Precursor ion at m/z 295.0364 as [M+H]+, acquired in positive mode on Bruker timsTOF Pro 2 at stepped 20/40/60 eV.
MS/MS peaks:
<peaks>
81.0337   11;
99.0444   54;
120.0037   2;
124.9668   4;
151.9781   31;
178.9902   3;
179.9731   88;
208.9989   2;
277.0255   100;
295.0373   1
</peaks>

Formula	C10H9F3N2O3S
Groups	carboxylic acid; amide; thiazole; trifluoromethyl
Smiles	C1(CNC(=O)c2ncsc2C(F)(F)F)(C(=O)O)CC1
